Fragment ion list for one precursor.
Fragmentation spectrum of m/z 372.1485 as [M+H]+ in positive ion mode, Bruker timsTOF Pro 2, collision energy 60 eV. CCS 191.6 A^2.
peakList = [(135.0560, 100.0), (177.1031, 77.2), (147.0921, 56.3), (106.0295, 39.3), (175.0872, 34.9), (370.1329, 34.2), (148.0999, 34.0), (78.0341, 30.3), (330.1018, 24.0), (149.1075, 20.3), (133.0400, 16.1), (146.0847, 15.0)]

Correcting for [M+H]+, the parent compound comes out at 372.1485 - 1.0073 = 371.1412 Da.
78 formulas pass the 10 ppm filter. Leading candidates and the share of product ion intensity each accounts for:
C13H22ClN9S +1.3 ppm, 100%
C20H22ClN3O2 +3.1 ppm, 100%
C19H22N3O3P +3.6 ppm, 100%
Fragment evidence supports C20H22ClN3O2 and C13H22ClN9S equally; accepted formula C20H22ClN3O2 at +3.1 ppm with RDBE 11.
Fragment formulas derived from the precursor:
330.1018 C17H17ClN3O2+, loss of C3H6
177.1031 C10H13N2O+, loss of C10H10ClNO
175.0872 C10H11N2O+, loss of C10H12ClNO
149.1075 C9H13N2+, loss of C11H10ClNO2
148.0999 C9H12N2+, loss of C11H11ClNO2
147.0921 C9H11N2+, loss of C11H12ClNO2
135.0560 C7H7N2O+, loss of C13H16ClNO
106.0295 C6H4NO+, loss of C14H19ClN2O
78.0341 C5H4N+, loss of C15H19ClN2O2
Give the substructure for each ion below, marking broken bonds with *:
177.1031 *C(=O)c1ccc(N2CCCC2)nc1
175.0872 *C(=O)c1ccc(N2CCCC2)nc1
149.1075 *c1ccc(N2CCCC2)nc1
148.0999 *c1ccc(N2CCCC2)nc1
Spectrum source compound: O=C(c1ccc(N2CCCC2)nc1)N1CCOC(c2ccc(Cl)cc2)C1, C20H22ClN3O2.
